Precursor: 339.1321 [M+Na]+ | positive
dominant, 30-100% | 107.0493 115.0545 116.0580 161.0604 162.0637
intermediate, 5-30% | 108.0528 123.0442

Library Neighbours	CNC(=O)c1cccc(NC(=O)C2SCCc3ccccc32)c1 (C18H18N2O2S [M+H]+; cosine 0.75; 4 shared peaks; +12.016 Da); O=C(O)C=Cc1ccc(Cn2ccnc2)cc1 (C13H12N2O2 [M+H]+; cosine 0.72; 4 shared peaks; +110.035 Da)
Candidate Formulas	C17H26ClFS (+0.3 ppm), C17H20N2O4 (+1.8 ppm), C12H21ClN6O2 (+4.5 ppm); 22 CHNOPSFCl formulas within 5 ppm
Formula	C17H20N2O4
Fragments	161.0604 C10H9O2+, 123.0442 C7H7O2+, 107.0493 C7H7O+
Groups	amide; benzene ring; furan
Smiles	Cc1ccccc1OCC(=O)NCCCNC(=O)c1ccco1
Instrument	Orbitrap ID-X
Collision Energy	NCE 60%
